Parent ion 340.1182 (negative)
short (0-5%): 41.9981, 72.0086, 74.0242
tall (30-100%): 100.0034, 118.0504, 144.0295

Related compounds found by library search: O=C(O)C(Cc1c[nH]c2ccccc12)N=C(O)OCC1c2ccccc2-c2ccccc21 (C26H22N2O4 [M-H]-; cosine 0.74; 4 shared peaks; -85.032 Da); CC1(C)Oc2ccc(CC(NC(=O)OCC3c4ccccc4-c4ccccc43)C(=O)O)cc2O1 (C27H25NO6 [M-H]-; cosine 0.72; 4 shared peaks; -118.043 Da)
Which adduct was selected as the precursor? [M-H]-
What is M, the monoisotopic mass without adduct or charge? 341.1263
What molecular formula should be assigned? C19H19NO5
Propose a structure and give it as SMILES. CC(O)C(NC(=O)OCC1c2ccccc2-c2ccccc21)C(=O)O
Identify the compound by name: Fmoc-D-allo-Thr-OH
MS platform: Orbitrap ID-X
Collision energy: NCE 20%
